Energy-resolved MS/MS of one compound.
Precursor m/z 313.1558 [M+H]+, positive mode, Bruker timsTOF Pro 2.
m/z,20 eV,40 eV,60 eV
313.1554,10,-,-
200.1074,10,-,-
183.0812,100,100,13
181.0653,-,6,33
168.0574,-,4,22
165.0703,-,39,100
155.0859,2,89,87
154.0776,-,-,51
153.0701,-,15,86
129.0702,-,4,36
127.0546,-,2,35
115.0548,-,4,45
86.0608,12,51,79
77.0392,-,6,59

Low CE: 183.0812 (C13H11O+) most intense. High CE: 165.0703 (C13H9+) most intense.
Which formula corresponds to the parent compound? C18H20N2O3
Q: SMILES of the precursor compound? O=C(NCc1ccccc1Oc1ccccc1)C1COCCN1
